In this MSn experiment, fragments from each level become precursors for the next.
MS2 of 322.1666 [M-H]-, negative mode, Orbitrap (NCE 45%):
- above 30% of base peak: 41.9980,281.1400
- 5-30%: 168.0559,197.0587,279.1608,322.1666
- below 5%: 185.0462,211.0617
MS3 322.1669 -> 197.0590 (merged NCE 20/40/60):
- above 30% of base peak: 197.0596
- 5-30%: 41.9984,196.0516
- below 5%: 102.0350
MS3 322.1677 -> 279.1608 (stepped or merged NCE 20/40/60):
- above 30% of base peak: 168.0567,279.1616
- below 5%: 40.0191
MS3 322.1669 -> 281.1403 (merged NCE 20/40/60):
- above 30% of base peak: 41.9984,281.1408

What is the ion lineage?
C18H20N5O- -(CHNO)-> C17H19N4-
C18H20N5O- -(C2H3N)-> C16H17N4O-
What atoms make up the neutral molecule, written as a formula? C18H21N5O
Resolved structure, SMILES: Cc1nnc(-c2nnc(NCC3CCCCC3)c3ccccc23)o1
Which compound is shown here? N-(CYCLOHEXYLMETHYL)-4-(5-METHYL-1,3,4-OXADIAZOL-2-YL)PHTHALAZIN-1-AMINE
